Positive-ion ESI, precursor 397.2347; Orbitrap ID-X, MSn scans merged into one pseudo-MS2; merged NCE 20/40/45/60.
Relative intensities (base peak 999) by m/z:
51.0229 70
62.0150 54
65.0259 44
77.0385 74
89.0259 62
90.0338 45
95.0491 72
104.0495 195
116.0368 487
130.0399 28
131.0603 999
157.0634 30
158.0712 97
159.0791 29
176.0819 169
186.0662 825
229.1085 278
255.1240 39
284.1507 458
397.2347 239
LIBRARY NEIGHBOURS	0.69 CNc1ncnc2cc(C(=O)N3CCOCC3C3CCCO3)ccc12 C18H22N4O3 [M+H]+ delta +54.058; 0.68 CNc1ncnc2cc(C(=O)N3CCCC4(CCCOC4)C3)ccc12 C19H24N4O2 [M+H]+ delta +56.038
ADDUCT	[M+H]+
FORMULA	C21H28N6O2
FRAGMENTS	284.1507 C15H18N5O+, 229.1085 C12H13N4O+, 186.0662 C10H8N3O+, 176.0819 C9H10N3O+, 158.0712 C9H8N3+, 131.0603 C8H7N2+, 95.0491 C6H7O+, 77.0385 C6H5+
DIAGNOSTIC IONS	77.0385 = phenyl
SMILES	CNc1ncnc2cc(C(=O)N3CCN(CC(=O)N4CCCCC4)CC3)ccc12
